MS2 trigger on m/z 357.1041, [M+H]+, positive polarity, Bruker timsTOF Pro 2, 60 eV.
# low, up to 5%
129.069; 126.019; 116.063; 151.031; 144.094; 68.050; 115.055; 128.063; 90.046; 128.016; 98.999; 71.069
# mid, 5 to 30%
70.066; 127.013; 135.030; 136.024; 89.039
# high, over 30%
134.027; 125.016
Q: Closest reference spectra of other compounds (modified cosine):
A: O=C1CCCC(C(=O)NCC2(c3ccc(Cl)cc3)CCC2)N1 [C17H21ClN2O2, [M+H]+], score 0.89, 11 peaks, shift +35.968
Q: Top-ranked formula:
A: C16H21ClN2O3S
Q: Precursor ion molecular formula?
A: C16H22ClN2O3S+
Q: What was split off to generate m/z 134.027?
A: C12H14ClNO
Q: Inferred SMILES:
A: O=C(CN1CCCS1(=O)=O)N1CCCC1Cc1ccccc1Cl
